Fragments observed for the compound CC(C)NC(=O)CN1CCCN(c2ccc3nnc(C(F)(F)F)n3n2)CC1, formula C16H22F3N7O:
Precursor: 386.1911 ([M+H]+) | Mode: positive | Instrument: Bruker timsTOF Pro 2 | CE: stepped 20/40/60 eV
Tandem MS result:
133.0767(5)
159.0801(8)
214.0341(2) = C7H3F3N5+
230.0656(5) = C8H7F3N5+
236.0746(2) = C10H8F2N5+
256.0814(100) = C10H9F3N5+
284.0996(2)
299.1235(61) = C12H14F3N6+
386.1916(94) = C16H23F3N7O+
Collision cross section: 182.2
